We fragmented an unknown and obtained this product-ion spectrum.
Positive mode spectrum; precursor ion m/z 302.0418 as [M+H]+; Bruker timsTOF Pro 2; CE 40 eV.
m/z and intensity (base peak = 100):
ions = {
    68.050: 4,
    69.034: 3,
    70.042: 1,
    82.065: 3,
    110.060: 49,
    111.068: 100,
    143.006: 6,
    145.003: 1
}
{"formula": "C13H13ClFNO2S", "smiles": "Cc1nc(CS(=O)Cc2ccc(F)cc2Cl)oc1C"}
